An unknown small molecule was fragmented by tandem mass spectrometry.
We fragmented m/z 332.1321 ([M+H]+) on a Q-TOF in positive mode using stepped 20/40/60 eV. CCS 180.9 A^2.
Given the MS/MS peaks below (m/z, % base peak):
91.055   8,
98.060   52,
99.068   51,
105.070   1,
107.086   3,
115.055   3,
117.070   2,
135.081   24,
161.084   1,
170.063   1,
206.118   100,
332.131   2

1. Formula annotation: C18H21NO3S
2. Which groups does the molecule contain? amide, benzene ring
3. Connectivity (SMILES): Cc1cccc(OC(C)C(=O)NCCS(=O)c2ccccc2)c1
